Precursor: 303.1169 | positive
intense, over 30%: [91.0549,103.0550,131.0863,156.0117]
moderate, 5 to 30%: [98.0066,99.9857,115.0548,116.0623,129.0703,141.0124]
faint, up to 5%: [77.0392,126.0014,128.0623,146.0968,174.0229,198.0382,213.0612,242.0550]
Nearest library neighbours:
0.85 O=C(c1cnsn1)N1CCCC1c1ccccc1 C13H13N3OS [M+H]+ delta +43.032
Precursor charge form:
[M+H]+
Exact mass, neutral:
302.1089
Which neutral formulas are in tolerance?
C9H18N8S2 (+0.1 ppm), C10H17F3N2O5 (+2.2 ppm), C16H18N2O2S (+2.4 ppm); 48 CHNOPSFCl formulas within 10 ppm
Determine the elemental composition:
C16H18N2O2S
Give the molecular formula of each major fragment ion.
156.0117 C6H6NO2S+, 141.0124 C5H5N2OS+, 131.0863 C10H11+, 129.0703 C10H9+, 116.0623 C9H8+, 115.0548 C9H7+, 103.0550 C8H7+, 91.0549 C7H7+
Structural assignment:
COCc1nc(C(=O)NCC2(c3ccccc3)CC2)cs1
Proper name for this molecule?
2-(methoxymethyl)-N-[(1-phenylcyclopropyl)methyl]-1,3-thiazole-4-carboxamide
MS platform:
Bruker timsTOF Pro 2
Which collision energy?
40 eV
CCS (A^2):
171.2
